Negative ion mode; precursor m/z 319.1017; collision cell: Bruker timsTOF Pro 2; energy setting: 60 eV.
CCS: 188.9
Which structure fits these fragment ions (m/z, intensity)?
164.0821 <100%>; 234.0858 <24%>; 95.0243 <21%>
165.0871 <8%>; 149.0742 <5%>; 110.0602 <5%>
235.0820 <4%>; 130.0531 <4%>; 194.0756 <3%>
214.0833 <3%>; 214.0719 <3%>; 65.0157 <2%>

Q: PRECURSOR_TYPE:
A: [M-H]-
Q: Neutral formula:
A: C12H15F3N4O3
Q: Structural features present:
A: carboxylic acid; amide; tertiary amine; piperidine; pyrazole; trifluoromethyl
Q: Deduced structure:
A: O=C(O)c1cc(NC(=O)C2CCCN(CC(F)(F)F)C2)n[nH]1
